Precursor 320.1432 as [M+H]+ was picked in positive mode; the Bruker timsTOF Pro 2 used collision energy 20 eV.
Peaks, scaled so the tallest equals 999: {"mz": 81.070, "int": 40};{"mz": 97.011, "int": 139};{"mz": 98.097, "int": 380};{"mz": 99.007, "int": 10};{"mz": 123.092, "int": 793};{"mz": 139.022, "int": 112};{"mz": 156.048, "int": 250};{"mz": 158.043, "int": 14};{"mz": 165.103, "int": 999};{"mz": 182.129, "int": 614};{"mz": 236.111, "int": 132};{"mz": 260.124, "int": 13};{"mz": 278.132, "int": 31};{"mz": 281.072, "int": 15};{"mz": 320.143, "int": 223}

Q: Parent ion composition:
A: C16H22N3O2S+
Q: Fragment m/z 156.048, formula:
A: C7H10NOS+
Q: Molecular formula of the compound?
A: C16H21N3O2S
Q: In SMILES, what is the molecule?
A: Cc1nc(C2(NC(=O)CCc3cccs3)CCCCC2)no1
